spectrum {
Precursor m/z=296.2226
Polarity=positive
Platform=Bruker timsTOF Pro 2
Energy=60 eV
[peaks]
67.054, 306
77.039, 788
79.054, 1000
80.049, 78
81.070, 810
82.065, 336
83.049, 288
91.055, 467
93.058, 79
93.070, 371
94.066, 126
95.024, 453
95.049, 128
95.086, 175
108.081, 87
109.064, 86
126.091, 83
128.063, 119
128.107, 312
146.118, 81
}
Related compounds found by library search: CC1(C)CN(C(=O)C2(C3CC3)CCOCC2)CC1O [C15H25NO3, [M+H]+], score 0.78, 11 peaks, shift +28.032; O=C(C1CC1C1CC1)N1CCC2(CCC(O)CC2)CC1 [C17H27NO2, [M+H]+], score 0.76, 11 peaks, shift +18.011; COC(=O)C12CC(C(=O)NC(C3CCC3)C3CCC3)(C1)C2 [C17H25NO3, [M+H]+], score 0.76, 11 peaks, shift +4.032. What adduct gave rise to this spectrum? [M+H]+. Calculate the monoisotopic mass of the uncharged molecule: 295.2147. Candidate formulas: C17H29NO3 (+2.0 ppm), C12H30ClN5O (+4.9 ppm), C11H30N5O2P (+5.5 ppm), C15H26FN5 (-6.4 ppm), C10H26FN7O2 (+7.2 ppm); 8 CHNOPSFCl formulas within 10 ppm. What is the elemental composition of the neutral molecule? C17H29NO3. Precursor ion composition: C17H30NO3+. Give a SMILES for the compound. CC(C)=CC1C(C(=O)N2CCC(CO)(CO)CC2)C1(C)C.
